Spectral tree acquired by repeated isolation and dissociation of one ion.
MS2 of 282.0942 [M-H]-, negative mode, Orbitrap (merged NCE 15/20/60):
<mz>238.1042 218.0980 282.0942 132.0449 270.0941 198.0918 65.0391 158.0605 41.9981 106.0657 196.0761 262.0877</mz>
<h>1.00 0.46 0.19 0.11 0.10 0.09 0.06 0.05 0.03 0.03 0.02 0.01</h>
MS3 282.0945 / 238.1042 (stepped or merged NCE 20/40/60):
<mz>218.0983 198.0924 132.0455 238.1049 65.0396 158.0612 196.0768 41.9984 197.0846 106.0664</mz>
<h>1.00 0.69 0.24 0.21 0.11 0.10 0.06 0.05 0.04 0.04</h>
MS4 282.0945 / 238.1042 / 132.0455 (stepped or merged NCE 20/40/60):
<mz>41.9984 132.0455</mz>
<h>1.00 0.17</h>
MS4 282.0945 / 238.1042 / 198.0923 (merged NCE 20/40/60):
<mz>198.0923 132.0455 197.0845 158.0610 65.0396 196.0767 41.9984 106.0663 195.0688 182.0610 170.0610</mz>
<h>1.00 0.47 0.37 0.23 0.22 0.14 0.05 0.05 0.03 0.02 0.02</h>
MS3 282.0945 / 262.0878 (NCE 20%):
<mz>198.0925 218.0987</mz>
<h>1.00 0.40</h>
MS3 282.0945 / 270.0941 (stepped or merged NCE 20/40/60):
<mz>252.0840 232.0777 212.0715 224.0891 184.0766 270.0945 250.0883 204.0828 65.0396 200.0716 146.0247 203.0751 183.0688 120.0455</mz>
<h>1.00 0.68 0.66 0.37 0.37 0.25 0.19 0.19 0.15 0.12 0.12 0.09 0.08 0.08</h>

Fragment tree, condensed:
C14H14F2NO3-, minus CO2 gives C13H14F2NO-, minus C5H8F2 gives C8H6NO-
C14H14F2NO3-, minus CO2 gives C13H14F2NO-, minus F2H2 gives C13H12NO-
C14H14F2NO3-, minus FH gives C14H13FNO3-
C14H14F2NO3-, minus C gives C13H14F2NO3-
FORMULA: C14H15F2NO3
SMILES: N(C(=O)C1(C(C)(F)F)CC1)c1cccc(CC(=O)O)c1
